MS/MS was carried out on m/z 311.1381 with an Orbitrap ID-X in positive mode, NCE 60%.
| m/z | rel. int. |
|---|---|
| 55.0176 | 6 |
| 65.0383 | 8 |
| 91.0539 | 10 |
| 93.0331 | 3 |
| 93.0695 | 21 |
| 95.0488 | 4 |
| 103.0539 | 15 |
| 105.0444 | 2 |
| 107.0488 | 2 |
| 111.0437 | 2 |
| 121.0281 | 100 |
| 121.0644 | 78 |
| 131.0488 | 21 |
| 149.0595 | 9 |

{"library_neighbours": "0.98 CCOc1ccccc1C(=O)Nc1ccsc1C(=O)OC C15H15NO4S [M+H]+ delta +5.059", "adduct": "[M+H]+", "candidate_formulas": "C6H18F4N8S (-1.0 ppm), C18H21ClF2 (+2.7 ppm), C18H18N2O3 (-3.0 ppm), C12H23ClN2O5 (+4.1 ppm), C11H23N2O6P (+4.7 ppm); 21 CHNOPSFCl formulas within 5 ppm", "formula": "C18H18N2O3", "smiles": "C1(C(N)=O)Cc2ccccc2N1C(=O)c1ccccc1OCC"}
